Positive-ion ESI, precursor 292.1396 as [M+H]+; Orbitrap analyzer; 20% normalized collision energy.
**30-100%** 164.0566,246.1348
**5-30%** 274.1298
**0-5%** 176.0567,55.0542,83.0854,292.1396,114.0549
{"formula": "C13H17N5O3", "smiles": "CCC(CC)(CNC(=O)c1nc2ncccn2n1)C(=O)O"}
